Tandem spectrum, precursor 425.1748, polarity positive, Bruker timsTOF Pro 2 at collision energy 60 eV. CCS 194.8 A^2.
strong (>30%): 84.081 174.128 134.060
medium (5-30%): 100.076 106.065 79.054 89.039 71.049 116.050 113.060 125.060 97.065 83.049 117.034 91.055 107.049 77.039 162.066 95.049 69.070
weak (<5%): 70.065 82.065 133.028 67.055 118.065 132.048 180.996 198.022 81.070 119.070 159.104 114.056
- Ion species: [M+H]+
- Exact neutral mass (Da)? 424.1668
- Formulas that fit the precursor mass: C20H28N2O6S (+1.7 ppm), C17H26F6O5 (-2.2 ppm), C19H31Cl2FN2O3 (-4.8 ppm), C20H31F3O2S2 (-10.0 ppm); 177 CHNOPSFCl formulas within 10 ppm
- Deduce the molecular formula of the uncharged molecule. C20H28N2O6S
- Assign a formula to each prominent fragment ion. 174.128 C12H16N+; 134.060 C8H8NO+; 106.065 C7H8N+; 100.076 C5H10NO+; 89.039 C7H5+; 84.081 C5H10N+; 79.054 C6H7+; 71.049 C4H7O+
- Predicted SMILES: C1CCCCN1S(=O)(=O)c1ccc(CC(=O)NC2(CC(=O)O)CCOCC2)cc1
